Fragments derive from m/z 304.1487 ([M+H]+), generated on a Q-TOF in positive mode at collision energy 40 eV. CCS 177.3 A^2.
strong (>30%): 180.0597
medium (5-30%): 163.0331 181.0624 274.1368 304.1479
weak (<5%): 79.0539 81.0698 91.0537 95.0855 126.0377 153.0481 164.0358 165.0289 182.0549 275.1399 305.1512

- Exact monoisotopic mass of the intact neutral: 303.1405
- Fragment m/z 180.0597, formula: C8H10N3S+
- Which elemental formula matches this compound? C16H21N3OS
- Functional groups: aniline nitrogen, thiophene, pyrimidine
- Propose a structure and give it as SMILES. Cc1sc2ncnc(NC3CCC4(CC3)COC4)c2c1C
